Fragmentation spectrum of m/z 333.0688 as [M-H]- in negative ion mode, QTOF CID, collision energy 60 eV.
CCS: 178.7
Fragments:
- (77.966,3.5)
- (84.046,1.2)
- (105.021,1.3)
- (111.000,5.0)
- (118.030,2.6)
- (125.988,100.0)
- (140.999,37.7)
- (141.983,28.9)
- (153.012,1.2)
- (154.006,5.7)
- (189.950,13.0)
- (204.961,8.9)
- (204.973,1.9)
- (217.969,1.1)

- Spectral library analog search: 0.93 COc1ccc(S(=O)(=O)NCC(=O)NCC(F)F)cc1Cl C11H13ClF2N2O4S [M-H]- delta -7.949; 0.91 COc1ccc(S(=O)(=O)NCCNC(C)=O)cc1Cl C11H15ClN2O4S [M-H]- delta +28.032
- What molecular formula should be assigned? C13H19ClN2O4S
- Give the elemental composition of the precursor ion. C13H18ClN2O4S-
- Interpreted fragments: 189.950 C6H3ClO3S-, 111.000 C6H4Cl-, 77.966 NO2S-
- Exam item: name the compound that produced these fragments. 4-(3-chloro-4-methoxybenzenesulfonamido)-N,N-dimethylbutanamide
- Which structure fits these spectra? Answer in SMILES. COc1ccc(S(=O)(=O)NCCCC(=O)N(C)C)cc1Cl
